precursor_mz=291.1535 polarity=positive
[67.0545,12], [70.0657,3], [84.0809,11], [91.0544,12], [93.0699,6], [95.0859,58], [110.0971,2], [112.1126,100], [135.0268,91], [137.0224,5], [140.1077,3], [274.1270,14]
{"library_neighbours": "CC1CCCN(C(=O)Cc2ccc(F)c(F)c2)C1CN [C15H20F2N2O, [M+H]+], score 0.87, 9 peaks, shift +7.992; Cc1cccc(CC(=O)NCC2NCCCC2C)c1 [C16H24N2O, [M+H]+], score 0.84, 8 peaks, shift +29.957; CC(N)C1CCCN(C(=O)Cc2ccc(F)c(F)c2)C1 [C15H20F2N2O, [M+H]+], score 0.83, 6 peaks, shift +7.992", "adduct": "[M+H]+", "formula": "C16H22N2OS", "groups": "amide, primary amine, thioether, benzene ring, piperidine", "smiles": "c1cccc2c1SCC2C(=O)N1CCCCC1C(C)N", "name": "1-[1-(2,3-dihydro-1-benzothiophene-3-carbonyl)piperidin-2-yl]ethan-1-amine", "instrument": "Bruker timsTOF Pro 2", "collision_energy": "40 eV", "ccs": "166.6"}
